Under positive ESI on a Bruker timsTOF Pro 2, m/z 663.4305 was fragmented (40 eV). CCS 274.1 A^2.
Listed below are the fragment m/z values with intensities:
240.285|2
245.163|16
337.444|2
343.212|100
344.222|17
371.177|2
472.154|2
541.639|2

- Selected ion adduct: [2M+Na]+
- Based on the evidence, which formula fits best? C17H28N4O2
- Degrees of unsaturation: 6
- Groups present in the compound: amide, tertiary amine, morpholine, pyrrolidine, pyrazole
- What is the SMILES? c1(C)n[nH]c(C(C)C)c1C(=O)N1CCC(N2CCOCC2)C1C
